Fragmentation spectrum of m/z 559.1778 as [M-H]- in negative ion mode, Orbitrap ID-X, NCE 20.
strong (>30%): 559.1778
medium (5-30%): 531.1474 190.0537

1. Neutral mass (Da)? 560.1871
2. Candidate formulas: C15H33ClF3N8O7P (+0.1 ppm), C22H34Cl2N8O3S (-0.2 ppm), C21H31ClF2N10S2 (+3.5 ppm), C30H26F2N4O5 (-3.7 ppm), C21H31F3N2O12 (+3.9 ppm); 316 CHNOPSFCl formulas within 5 ppm
3. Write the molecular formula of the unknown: C30H26F2N4O5
4. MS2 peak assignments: 531.1474 C28H21F2N4O5-
5. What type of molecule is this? Benzene and substituted derivatives / Anilides
6. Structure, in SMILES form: CCOc1cn(-c2ccc(F)cc2C)nc1C(=O)Nc1ccc(Oc2ccnc3cc(OC)c(OC)cc23)c(F)c1
